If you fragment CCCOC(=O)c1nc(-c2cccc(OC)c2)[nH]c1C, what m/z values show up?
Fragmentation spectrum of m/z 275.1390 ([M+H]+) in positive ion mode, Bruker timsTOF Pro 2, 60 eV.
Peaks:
174.055 (426), 160.076 (712), 146.060 (297), 144.068 (478, C9H8N2+), 134.060 (999), 119.047 (618), 117.058 (689), 77.039 (556, C6H5+)
